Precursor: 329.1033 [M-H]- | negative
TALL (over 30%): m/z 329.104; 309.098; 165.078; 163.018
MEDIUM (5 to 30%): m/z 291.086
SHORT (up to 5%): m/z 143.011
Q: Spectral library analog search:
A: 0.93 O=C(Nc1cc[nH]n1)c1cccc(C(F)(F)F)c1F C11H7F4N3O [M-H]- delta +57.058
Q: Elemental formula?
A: C14H14F4N4O
Q: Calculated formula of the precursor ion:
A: C14H13F4N4O-
Q: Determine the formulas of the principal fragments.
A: 309.098 C14H12F3N4O-; 291.086 C14H10F3N4-; 165.078 C7H9N4O-; 163.018 C7H3F4-
Q: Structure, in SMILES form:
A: Cc1nc(CCCNC(=O)c2cccc(C(F)(F)F)c2F)n[nH]1
Q: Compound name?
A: 2-fluoro-N-[3-(5-methyl-1H-1,2,4-triazol-3-yl)propyl]-3-(trifluoromethyl)benzamide
Q: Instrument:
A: Bruker timsTOF Pro 2
Q: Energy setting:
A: 20 eV
Q: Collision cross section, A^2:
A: 170.1
